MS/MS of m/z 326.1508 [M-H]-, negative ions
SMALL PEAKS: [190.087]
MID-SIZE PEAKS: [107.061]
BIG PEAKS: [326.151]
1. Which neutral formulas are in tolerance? C18H21N3O3 (-0.7 ppm), C13H22ClN7O (+2.0 ppm), C12H27Cl2N5O (-3.6 ppm), C11H18FN9O2 (+4.1 ppm), C18H24ClF2N (+4.7 ppm); 18 CHNOPSFCl formulas within 5 ppm
2. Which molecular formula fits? C18H21N3O3
3. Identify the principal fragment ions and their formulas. 107.061 C6H7N2-
4. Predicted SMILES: COc1cc2c(cc1OC)C(NC(=O)c1n[nH]c3c1CCC3)CC2
5. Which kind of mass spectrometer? Orbitrap ID-X
6. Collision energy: NCE 20%
